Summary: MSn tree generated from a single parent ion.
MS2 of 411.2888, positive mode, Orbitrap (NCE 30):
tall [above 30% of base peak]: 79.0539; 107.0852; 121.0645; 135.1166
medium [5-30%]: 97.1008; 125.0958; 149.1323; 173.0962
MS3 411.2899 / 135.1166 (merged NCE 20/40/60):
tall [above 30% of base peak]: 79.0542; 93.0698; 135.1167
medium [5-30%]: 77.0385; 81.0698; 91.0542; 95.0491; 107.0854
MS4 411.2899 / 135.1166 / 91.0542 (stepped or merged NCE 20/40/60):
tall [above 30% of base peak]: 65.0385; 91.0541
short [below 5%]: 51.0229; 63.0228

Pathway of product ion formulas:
C27H39O3+, minus C17H24O3 gives C10H15+, minus C3H8 gives C7H7+
adduct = [M+H]+
formula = C27H38O3
class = Lipids and lipid-like molecules > Steroids and steroid derivatives > Steroid esters
smiles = CC12C=CC(=O)C=C1CCC1C2CCC2(C)C(OC(=O)CCC3CCCC3)CCC12
name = Boldenone Cypionate
